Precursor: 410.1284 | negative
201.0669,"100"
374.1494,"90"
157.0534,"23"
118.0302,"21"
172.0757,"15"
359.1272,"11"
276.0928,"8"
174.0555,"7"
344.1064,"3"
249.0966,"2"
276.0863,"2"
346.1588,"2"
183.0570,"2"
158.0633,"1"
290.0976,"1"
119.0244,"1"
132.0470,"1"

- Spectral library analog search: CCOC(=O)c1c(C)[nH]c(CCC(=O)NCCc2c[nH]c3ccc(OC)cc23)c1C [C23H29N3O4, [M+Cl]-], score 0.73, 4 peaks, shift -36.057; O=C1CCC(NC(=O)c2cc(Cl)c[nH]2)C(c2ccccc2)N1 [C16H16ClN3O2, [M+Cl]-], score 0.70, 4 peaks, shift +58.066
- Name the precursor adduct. [M+Cl]-
- Which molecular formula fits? C22H21N3O3
- Elemental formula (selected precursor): C22H21ClN3O3-
- Structural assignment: COc1ccc2nc(C)c(C(=O)Nc3cccc(C(=O)NC4CC4)c3)cc2c1
- Which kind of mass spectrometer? Bruker timsTOF Pro 2
- Collision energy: 40 eV
- Collision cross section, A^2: 271.9
